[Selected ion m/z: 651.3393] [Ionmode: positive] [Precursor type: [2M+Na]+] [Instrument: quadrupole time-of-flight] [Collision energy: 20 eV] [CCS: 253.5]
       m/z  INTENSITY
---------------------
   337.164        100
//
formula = C17H22N4O2
rdbe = 9
